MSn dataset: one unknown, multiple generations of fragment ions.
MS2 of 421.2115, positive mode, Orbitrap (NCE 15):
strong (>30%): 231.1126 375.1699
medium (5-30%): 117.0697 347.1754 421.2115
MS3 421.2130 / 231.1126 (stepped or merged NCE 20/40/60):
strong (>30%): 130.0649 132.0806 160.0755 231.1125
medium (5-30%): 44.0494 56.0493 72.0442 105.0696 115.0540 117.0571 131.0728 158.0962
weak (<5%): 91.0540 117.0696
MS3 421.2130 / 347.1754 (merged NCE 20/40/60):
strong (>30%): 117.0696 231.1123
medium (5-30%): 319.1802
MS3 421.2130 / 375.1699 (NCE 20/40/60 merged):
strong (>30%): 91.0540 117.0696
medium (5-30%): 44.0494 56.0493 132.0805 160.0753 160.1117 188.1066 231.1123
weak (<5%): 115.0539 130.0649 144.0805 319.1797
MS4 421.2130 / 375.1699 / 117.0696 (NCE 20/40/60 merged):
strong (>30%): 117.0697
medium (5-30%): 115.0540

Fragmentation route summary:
C25H29N2O4+, minus C12H14O2 gives C13H15N2O2+
C25H29N2O4+, minus C3H6O2 gives C22H23N2O2+
C25H29N2O4+, minus C2H6O gives C23H23N2O3+, minus C14H14N2O3 gives C9H9+
ADDUCT	[M+H-H2O]+
FORMULA	C25H30N2O5
SMILES	c1ccc2c(c1)CC(C(=O)O)N(C(=O)C(C)NC(CCc1ccccc1)C(=O)OCC)C2
NAME	quinapril
